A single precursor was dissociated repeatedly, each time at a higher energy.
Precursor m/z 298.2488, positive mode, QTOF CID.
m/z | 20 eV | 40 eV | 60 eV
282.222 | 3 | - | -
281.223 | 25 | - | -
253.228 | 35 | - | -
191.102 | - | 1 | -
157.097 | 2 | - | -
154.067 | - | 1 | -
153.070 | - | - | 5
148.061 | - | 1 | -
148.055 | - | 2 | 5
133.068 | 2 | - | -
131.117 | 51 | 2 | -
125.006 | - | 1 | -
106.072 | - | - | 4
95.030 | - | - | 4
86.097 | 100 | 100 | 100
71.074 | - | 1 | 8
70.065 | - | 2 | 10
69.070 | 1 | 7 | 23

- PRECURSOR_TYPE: [M+H]+
- Fragment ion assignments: 281.223 C16H29N2O2+; 253.228 C15H29N2O+; 131.117 C6H15N2O+; 86.097 C5H12N+; 70.065 C4H8N+; 69.070 C5H9+
- Elemental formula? C16H31N3O2
- Structure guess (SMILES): CC(C)(C)C(NC(=O)NCC1CCCCCCC1)C(N)=O
